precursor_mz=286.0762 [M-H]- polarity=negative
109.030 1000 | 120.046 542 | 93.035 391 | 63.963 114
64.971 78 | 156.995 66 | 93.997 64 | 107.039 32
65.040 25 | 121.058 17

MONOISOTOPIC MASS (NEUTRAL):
287.0827
Formula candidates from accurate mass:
C13H13N5OS (-2.1 ppm), C12H17NO5S (+2.6 ppm), C9H16ClF2N3O3 (-4.7 ppm), C8H8F3N9 (-7.0 ppm), C16H9N5O (+9.6 ppm); 33 CHNOPSFCl formulas within 10 ppm
Formula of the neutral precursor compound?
C12H17NO5S
Which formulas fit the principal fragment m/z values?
156.995 C6H5O3S-; 93.997 CH4NO2S-; 93.035 C6H5O-; 64.971 HO2S-; 63.963 O2S-
Key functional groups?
carboxylic acid, sulfonamide, benzene ring
Structural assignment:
CCOc1cccc(S(=O)(=O)N(C)CCC(=O)O)c1
Which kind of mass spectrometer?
Bruker timsTOF Pro 2
Collision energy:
60 eV
CCS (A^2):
161.6
